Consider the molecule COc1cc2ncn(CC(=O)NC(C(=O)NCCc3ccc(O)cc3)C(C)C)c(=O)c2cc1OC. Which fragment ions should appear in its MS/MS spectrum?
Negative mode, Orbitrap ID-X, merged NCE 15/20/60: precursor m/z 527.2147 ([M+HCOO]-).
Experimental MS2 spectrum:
+++, over 30%:
141.0658 / 481.2074
++, 5 to 30%:
189.0291 / 190.0369 / 204.0524 / 205.0603 / 261.1233
+, up to 5%:
98.0113 / 115.0867 / 148.0392 / 162.0184 / 218.0681
